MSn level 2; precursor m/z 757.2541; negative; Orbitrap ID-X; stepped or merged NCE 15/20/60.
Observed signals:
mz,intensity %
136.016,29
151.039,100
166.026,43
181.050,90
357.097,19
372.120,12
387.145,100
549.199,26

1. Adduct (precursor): [M+HCOO]-
2. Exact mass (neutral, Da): 712.2578
3. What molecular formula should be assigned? C33H44O17
4. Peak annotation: 387.145 C21H23O7-, 372.120 C20H20O7-, 357.097 C19H17O7-, 181.050 C9H9O4-, 151.039 C8H7O3-
5. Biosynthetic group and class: Shikimates and Phenylpropanoids > Lignans
6. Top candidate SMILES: COc1cc(C2OCC3C(c4cc(OC)c(OC5OC(CO)C(O)C(O)C5O)c(OC)c4)OCC23)ccc1OC1OC(CO)C(O)C(O)C1O
7. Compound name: (+)-Medioresinol Di-O-
8. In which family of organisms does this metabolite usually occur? Araliaceae
